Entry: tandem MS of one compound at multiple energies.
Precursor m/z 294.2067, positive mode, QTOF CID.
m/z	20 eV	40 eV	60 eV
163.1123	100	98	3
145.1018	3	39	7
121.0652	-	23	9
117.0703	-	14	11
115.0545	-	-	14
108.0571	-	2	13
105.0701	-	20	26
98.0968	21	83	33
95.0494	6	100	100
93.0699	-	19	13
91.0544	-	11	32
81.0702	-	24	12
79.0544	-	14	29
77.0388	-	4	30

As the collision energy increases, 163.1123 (C11H15O+) gives way to 95.0494 (C6H7O+) as the dominant ion.
Adduct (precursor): [M+H]+
State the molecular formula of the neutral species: C17H27NO3
Compound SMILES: Cc1ccc(C2CC(C)CCN2C(=O)CC(O)C(C)C)o1
